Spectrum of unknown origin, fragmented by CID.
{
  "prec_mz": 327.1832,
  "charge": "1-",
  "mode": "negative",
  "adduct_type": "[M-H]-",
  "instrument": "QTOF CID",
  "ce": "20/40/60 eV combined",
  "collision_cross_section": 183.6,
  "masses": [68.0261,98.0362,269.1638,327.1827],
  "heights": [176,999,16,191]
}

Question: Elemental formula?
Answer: C18H24N4O2
Question: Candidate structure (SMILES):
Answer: Cc1ccc(C)c(C(=O)NC2CCCCC2n2cc(CO)nn2)c1
